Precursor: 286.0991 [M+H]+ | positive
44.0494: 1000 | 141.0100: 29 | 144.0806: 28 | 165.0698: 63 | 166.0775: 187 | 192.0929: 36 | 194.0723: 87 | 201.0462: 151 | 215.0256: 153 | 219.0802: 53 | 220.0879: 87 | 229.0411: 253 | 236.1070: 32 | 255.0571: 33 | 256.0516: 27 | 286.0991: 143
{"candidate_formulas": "C7H14ClF2N7O (+0.6 ppm), C17H16ClNO (-0.8 ppm), C12H13F2N3O3 (-2.4 ppm), C13H17FNO3P (-4.2 ppm), C14H17ClFNO2 (-4.8 ppm); 16 CHNOPSFCl formulas within 5 ppm", "formula": "C17H16ClNO", "fragments": "229.0411 C14H10ClO+; 166.0775 C13H10+; 44.0494 C2H6N+", "rdbe": "10", "class": "Dibenzoxepines", "smiles": "c12cc(Cl)ccc1Oc1ccccc1C1CN(C)CC21", "name": "Asenapine", "instrument": "Orbitrap ID-X", "collision_energy": "45% (normalized)"}
